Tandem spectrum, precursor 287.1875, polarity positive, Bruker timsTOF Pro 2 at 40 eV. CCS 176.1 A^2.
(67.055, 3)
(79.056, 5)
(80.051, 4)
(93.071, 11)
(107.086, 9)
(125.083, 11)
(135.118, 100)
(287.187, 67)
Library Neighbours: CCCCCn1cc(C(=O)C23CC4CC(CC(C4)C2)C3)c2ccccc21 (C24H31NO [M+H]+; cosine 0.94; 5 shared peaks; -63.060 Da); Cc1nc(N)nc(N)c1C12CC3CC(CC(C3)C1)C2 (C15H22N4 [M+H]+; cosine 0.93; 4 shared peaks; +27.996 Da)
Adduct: [M+H]+
Formula: C16H22N4O
Smiles: O=C(C1C2CC3CC(C2)CC1C3)N1CCn2nncc2C1
Name: 5-(adamantane-2-carbonyl)-4H,5H,6H,7H-[1,2,3]triazolo[1,5-a]pyrazine
